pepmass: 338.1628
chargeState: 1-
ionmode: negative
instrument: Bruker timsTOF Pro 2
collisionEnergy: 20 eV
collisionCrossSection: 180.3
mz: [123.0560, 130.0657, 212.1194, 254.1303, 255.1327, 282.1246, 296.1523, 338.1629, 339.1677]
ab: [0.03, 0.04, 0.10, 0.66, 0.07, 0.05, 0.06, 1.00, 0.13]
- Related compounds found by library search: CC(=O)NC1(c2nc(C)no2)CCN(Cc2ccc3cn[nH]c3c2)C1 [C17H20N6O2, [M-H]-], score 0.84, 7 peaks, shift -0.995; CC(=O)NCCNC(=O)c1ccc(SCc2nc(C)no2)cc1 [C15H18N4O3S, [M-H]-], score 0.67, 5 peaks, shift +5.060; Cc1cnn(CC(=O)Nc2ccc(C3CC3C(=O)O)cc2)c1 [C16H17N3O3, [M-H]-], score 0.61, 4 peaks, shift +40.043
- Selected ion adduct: [M-H]-
- Molecular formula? C18H21N5O2
- Looking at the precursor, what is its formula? C18H20N5O2-
- What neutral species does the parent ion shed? C2H2O (ketene) to 296.1523
- Which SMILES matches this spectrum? CC(=O)NC1(c2nc(C)no2)CCN(Cc2cccc3cc[nH]c23)C1
